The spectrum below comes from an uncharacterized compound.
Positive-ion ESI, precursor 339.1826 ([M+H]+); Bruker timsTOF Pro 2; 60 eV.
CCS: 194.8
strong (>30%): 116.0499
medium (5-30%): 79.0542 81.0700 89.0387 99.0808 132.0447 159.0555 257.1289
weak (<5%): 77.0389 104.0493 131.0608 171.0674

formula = C19H22N4O2
smiles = Cc1nccn1Cc1cccc(-c2noc(C3CC(C)CCO3)n2)c1
